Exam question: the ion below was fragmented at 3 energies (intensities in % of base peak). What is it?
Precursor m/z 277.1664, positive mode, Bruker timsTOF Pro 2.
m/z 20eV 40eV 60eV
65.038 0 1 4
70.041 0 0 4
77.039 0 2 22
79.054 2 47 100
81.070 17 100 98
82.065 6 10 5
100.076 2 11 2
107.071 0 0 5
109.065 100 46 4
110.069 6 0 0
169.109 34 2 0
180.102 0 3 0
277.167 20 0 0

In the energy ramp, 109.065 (C7H9O+) starts as the base peak and 79.054 (C6H7+) ends as it.
1. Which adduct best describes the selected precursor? [M+H-CH3OH]+
2. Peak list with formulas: 169.109 C7H13N4O+; 109.065 C7H9O+; 100.076 C5H10NO+; 81.070 C6H9+; 79.054 C6H7+; 77.039 C6H5+
3. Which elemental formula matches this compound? C15H24N4O3
4. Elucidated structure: O=C(N1CCC(O)(Cn2ccnn2)C1)C1(OC)CCCCC1
5. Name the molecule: 1-(1-methoxycyclohexanecarbonyl)-3-[(1H-1,2,3-triazol-1-yl)methyl]pyrrolidin-3-ol
